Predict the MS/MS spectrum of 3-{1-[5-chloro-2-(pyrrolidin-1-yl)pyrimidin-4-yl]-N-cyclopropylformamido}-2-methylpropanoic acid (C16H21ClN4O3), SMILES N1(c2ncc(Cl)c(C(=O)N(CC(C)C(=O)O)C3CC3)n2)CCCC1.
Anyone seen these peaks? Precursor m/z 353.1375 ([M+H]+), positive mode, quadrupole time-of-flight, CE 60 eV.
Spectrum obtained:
{"mz_array": [85.980, 112.991, 118.053, 119.061, 128.002, 140.002, 142.017, 146.072, 148.087, 153.022, 154.018, 158.072, 168.033, 173.083, 180.033, 182.049, 184.065, 188.119, 201.114, 210.080], "intensity_array": [10, 29, 4, 7, 14, 100, 14, 9, 6, 9, 15, 11, 9, 8, 12, 40, 4, 6, 5, 8]}
